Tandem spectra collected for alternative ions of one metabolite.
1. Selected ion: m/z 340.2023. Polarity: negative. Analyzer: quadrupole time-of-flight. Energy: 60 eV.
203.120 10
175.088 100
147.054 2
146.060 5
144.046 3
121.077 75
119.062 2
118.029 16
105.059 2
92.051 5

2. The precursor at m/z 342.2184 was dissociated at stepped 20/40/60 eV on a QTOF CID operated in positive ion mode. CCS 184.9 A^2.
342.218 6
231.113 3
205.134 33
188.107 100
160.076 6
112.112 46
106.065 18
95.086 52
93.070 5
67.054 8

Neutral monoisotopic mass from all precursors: 341.2096 from 340.2023 as [M-H]-; 341.2111 from 342.2184 as [M+H]+.
Question: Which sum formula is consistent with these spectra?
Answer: C20H27N3O2
Question: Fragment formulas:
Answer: from the [M-H]- precursor, 203.120 C12H15N2O-, 175.088 C10H11N2O-, 146.060 C9H8NO-, 121.077 C7H9N2-, 118.029 C7H4NO-
Question: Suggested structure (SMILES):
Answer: O=C(NCc1cccc(NC(=O)C2CCC2)c1)NCC1CC=CCC1
